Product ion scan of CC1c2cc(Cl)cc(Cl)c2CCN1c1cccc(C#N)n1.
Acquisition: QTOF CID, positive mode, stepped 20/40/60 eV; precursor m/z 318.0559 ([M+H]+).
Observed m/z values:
```
103.0297 <0.16> <C6H3N2+>
105.0454 <0.05> <C6H5N2+>
127.0550 <0.05> <C10H7+>
128.0626 <0.13> <C10H8+>
129.0704 <0.32> <C10H9+>
132.0563 <0.41> <C7H6N3+>
144.0560 <0.04> <C8H6N3+>
158.9769 <0.05> <C7H5Cl2+>
163.0319 <0.06> <C10H8Cl+>
164.0392 <0.20> <C10H9Cl+>
172.9926 <0.03> <C8H7Cl2+>
199.0082 <0.14> <C10H9Cl2+>
219.0796 <0.03> <C14H9N3+>
254.0484 <0.04> <C14H9ClN3+>
282.0796 <0.03> <C16H13ClN3+>
318.0566 <1.00> <C16H14Cl2N3+>
```
CCS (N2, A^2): 175.6
